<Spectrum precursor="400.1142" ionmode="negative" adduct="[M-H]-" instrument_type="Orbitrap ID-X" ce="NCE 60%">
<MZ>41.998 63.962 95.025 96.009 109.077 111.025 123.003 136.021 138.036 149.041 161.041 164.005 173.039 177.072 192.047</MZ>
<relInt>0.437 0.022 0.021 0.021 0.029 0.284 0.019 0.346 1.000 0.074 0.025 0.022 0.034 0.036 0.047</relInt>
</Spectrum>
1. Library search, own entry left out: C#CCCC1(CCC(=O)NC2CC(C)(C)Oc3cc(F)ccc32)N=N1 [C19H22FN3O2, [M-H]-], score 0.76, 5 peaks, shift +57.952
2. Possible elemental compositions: C14H20ClN7O5 (+0.1 ppm), C20H20FN3O3S (+1.3 ppm), C11H21ClFN7O6 (-2.8 ppm), C19H25ClFNO3S (-3.2 ppm), C16H20FN3O8 (-4.9 ppm); 80 CHNOPSFCl formulas within 5 ppm
3. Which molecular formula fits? C20H20FN3O3S
4. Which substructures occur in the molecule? amide; benzene ring; thiophene; aryl fluoride
5. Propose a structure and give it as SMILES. CC1(C)CC(NC(=O)CCc2nc(-c3cccs3)no2)c2ccc(F)cc2O1
